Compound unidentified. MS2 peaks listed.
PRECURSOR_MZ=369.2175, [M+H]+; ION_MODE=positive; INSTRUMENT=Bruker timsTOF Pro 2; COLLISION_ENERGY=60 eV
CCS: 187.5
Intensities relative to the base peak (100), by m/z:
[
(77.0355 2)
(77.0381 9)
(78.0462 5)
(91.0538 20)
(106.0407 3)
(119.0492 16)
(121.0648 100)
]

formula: C22H28N2O3
smiles: COc1ccc(CN(C)C(=O)C(NC(=O)c2cccc(C)c2)C(C)C)cc1
